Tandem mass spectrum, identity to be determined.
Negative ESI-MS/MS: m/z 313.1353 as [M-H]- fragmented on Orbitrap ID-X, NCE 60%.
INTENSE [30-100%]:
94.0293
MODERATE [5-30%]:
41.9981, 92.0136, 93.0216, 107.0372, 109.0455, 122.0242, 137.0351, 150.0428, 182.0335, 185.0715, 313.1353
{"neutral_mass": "314.1431", "precursor_ion": "C18H18FN2O2-", "fragments": "185.0715 C11H9N2O-, 122.0242 C6H4NO2-, 94.0293 C5H4NO-", "diagnostic_ions": "41.9981 = cyanate", "formula": "C18H19FN2O2", "rdbe": "10", "groups": "amide, benzene ring, pyridine, piperidine, aryl fluoride", "name": "3-{4-[(4-fluorophenyl)methyl]piperidine-1-carbonyl}pyridin-2-ol", "smiles": "C1CC(Cc2ccc(F)cc2)CCN1C(=O)c1ccc[nH]c1=O"}
